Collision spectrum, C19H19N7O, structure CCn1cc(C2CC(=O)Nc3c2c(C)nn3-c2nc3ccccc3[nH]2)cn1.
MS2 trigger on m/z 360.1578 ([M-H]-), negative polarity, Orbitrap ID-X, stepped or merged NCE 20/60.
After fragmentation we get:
Mass	40.0185	117.0452	131.0482	132.0560	142.0403	144.0560	156.0560	157.0511	181.0511	222.0775	238.0724	264.0880	291.1355	360.1578
norm. int.	3	2	13	6	4	2	6	4	2	9	3	14	3	100
ann	C2H2N-	C7H5N2-	C7H5N3-	C7H6N3-	-	C8H6N3-	-	-	C10H5N4-	C12H8N5-	C12H8N5O-	C14H10N5O-	C16H15N6-	C19H18N7O-
